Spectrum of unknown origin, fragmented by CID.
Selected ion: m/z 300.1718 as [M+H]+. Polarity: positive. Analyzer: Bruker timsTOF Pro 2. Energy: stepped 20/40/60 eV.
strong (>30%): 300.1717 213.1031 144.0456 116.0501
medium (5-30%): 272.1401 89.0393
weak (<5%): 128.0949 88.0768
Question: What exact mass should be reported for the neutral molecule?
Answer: 299.1634
Question: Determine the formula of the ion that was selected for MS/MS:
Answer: C17H22N3O2+
Question: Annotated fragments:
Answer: 272.1401 C15H18N3O2+, 213.1031 C13H13N2O+, 144.0456 C9H6NO+, 116.0501 C8H6N+, 89.0393 C7H5+
Question: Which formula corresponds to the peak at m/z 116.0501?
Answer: C8H6N+
Question: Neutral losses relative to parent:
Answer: C2H4 (ethylene) to 272.1401; C4H9NO (morpholine) to 213.1031
Question: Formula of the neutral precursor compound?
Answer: C17H21N3O2
Question: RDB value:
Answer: 9
Question: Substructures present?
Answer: amide, tertiary amine, nitrile, benzene ring, morpholine, pyrrolidine
Question: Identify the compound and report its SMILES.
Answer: C1CN(C2CCN(C(=O)c3ccc(C#N)cc3C)C2)CCO1
